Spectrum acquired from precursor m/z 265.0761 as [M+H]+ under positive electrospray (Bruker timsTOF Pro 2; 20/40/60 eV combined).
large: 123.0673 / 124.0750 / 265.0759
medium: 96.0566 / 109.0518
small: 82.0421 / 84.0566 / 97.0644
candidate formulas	C7H15ClF2N2O4 (-0.1 ppm), C9H6F2N8 (+1.8 ppm), C6H7F3N8O (-2.5 ppm), C11H12N4O2S (+2.8 ppm), C16H9FN2O (-4.0 ppm); 29 CHNOPSFCl formulas within 10 ppm
formula	C11H12N4O2S
smiles	c1(S(=O)(=O)N2CCCn3ncnc32)ccccc1
